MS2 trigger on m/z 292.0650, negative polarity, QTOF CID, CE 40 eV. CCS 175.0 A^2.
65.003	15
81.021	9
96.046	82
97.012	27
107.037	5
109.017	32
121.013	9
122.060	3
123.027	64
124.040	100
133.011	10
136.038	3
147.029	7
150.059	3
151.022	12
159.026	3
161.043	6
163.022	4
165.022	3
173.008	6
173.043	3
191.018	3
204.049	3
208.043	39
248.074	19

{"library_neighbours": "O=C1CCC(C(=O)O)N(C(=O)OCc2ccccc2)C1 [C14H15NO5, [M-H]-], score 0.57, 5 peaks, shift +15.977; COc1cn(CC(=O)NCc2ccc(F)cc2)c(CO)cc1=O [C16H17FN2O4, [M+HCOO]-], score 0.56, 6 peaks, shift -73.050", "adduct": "[M-H]-", "candidate_formulas": "C14H15NO4S (+0.3 ppm), C9H13ClF5N3 (+1.6 ppm), C9H16ClN5O2S (+3.3 ppm), C16H17Cl2N (-5.2 ppm), C8H17F2NO6S (-7.5 ppm); 41 CHNOPSFCl formulas within 10 ppm", "formula": "C14H15NO4S", "groups": "carboxylic acid; amide; furan; thiophene", "smiles": "CC(Cc1ccsc1)N(C)C(=O)c1cc(C(=O)O)co1"}
